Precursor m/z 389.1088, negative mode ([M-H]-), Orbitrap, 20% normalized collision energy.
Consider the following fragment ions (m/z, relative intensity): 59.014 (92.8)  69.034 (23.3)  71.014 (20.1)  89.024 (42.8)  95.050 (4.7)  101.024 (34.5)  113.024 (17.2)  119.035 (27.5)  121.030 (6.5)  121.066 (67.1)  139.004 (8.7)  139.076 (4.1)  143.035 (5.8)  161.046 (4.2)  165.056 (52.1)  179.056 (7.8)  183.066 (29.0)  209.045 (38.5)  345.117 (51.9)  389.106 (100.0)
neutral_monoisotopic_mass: 390.1162
Neutral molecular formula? C16H22O11
Chemical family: Terpene glycosides
Natural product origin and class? Terpenoids / Monoterpenoids
Detected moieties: carboxylic acid, alcohol, glycoside
Predicted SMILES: C=CC1C(OC2OC(CO)C(O)C(O)C2O)OC=C(C(=O)O)C1CC(=O)O
What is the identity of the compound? Secologanoside
Reported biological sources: Sinoadina racemosa, Poraqueiba guianensis, Olea europaea and others
